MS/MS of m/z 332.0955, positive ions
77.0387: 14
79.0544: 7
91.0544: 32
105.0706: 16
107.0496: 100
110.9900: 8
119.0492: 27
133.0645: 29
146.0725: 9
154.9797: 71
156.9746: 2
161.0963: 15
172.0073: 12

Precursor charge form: [M+H]+. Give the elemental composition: C17H17NO4S. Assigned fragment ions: 154.9797 C6H3O3S+; 107.0496 C7H7O+; 91.0544 C7H7+. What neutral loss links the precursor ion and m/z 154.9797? C11H15NO. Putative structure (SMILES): c1(C(=O)O)ccc(C(=O)NCc2ccccc2OC2CCC2)s1. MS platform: Bruker timsTOF Pro 2. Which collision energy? 40 eV. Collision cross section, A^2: 179.0.
